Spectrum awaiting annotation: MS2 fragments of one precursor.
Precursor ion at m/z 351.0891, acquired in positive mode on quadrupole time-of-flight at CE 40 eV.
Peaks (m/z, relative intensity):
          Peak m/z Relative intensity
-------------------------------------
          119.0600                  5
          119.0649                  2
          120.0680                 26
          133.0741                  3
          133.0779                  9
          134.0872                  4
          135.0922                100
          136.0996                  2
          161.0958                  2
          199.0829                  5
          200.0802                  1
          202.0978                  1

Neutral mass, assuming [M+Na]+: 351.0891 - 22.9892 = 328.0999 Da.
Accurate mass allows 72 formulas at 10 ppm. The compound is C16H16N4O2S (+1.5 ppm, 11 rings plus double bonds).
Fragments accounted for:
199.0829 C10H12N2NaO+, loss of C6H4N2OS
135.0922 C8H11N2+, loss of C8H5N2NaO2S
120.0680 C7H8N2+, loss of C9H8N2NaO2S
119.0600 C7H7N2+, loss of C9H9N2NaO2S
Result: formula C16H16N4O2S, SMILES n1c(CNc2ccccc2N(C)C(C)=O)noc1-c1ccsc1
